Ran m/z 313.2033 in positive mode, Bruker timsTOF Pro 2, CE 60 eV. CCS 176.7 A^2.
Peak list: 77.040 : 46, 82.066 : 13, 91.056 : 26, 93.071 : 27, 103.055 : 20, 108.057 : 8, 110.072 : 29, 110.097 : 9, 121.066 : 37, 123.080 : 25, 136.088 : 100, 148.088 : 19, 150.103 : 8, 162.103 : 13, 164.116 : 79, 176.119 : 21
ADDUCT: [M+H]+
FORMULA: C18H24N4O
SMILES: c1(OCCN2CCCC(c3nnc4n3CCC4)C2)ccccc1
